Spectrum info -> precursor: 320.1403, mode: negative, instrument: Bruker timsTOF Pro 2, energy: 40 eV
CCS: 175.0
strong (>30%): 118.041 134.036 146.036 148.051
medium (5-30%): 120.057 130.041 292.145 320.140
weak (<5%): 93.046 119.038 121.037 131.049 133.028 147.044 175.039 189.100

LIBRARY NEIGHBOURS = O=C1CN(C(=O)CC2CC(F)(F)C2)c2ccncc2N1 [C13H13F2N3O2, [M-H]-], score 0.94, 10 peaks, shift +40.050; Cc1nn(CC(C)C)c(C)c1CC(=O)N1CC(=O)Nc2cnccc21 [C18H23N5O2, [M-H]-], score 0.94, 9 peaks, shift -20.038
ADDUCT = [M-H]-
FORMULA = C19H19N3O2
PRECURSOR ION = C19H18N3O2-
FRAGMENTS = 148.051 C7H6N3O-; 146.036 C7H4N3O-; 118.041 C6H4N3-
SMILES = O=C1CN(C(=O)CC2CC2Cc2ccccc2)c2ccncc2N1
